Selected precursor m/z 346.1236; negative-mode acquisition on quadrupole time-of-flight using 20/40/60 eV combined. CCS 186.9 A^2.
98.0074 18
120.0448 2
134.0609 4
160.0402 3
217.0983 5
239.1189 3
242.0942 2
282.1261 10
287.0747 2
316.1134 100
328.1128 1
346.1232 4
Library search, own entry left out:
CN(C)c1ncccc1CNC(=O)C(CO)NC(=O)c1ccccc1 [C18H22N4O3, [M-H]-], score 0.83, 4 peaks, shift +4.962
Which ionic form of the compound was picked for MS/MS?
[M-H]-
Computed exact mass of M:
347.1304
Neutral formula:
C17H21N3O3S
Losses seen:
CH2O (formaldehyde) to 316.1134
Give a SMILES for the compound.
CCC(NC(=O)C(CO)NC(=O)c1ccccc1)c1nc(C)cs1
